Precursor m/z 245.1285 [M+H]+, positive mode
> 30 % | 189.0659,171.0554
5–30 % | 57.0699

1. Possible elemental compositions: C14H16N2O2 (+0.2 ppm), C6H18ClFN6O (-1.0 ppm), C7H16N8S (-2.6 ppm), C11H20ClF3 (+2.7 ppm), C9H19F3N2S (-3.6 ppm); 7 CHNOPSFCl formulas within 5 ppm
2. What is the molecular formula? C14H16N2O2
3. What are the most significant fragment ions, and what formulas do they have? 189.0659 C10H9N2O2+; 171.0554 C10H7N2O+; 57.0699 C4H9+
4. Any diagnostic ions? 57.0699 = butyl cation
5. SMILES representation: CC(C)(C)n1ncc(C(=O)O)c1-c1ccccc1
6. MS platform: Orbitrap ID-X
7. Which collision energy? NCE 20%
